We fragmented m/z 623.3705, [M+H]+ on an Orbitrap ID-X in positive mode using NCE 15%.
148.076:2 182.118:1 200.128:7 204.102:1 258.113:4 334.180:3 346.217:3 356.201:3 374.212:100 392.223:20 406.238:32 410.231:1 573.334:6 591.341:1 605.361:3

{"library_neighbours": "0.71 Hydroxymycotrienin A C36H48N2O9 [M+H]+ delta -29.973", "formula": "C36H50N2O7", "fragments": "406.238 C26H32NO3+; 392.223 C25H30NO3+; 374.212 C25H28NO2+", "rdbe": "13", "class": "Phenylpropanoids and polyketides > Macrolactams", "np_class": "Polyketides > Macrolides", "groups": "ester; amide; lactam; phenol; alcohol; methoxy; benzene ring", "smiles": "COC1C=CC=CC=CCC(OC(=O)C(C)NC(=O)C2CCCCC2)C(C)C(O)C(C)=CCCc2cc(O)cc(c2)NC(=O)C1", "name": "Trienomycin A", "main_family": "Streptomycetaceae"}
